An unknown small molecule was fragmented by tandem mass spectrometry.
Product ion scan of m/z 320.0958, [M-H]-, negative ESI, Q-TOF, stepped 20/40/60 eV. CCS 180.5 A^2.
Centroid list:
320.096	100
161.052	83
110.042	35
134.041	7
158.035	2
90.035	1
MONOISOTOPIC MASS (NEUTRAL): 321.1026
Determine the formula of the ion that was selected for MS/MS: C17H11FN5O-
Annotate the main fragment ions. 161.052 C9H6FN2-
Fragment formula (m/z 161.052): C9H6FN2-
Neutral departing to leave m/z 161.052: C8H5N3O
Formula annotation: C17H12FN5O
What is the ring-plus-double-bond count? 14
What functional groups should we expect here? amide; benzene ring; pyridine; imidazole; pyrazole; aryl fluoride
Suggested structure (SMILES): O=C(Nc1ccc2nccn2c1)c1ccn(-c2ccc(F)cc2)n1
Compound: 1-(4-fluorophenyl)-N-{imidazo[1,2-a]pyridin-6-yl}-1H-pyrazole-3-carboxamide
